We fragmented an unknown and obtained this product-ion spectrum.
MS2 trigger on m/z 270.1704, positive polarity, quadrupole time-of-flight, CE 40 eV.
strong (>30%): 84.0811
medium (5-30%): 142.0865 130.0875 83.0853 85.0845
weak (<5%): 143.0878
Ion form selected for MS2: [M+H]+
Which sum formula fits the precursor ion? C14H24NO4+
Assigned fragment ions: 142.0865 C7H12NO2+, 130.0875 C6H12NO2+, 84.0811 C5H10N+
Formula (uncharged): C14H23NO4
What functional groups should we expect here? carboxylic acid; amide; piperidine
2D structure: O=C(O)C1CCCCN1C(=O)COC1CCCCC1
